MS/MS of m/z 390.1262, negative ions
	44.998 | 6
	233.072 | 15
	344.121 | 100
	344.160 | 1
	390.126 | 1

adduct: [M+HCOO]-
neutral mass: 345.1289
formula: C18H17F2N3O2
precursor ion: C19H18F2N3O4-
fragments: 344.121 C18H16F2N3O2-
neutral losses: CH2O2 (formic acid from the adduct) to 344.121
rdbe: 11
smiles: Cc1cc(N2CCC(NC(=O)Nc3ccc(F)cc3)C2=O)ccc1F
name: 3-[1-(4-FLUORO-3-METHYLPHENYL)-2-OXOPYRROLIDIN-3-YL]-1-(4-FLUOROPHENYL)UREA
instrument: Orbitrap ID-X
collision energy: NCE 15
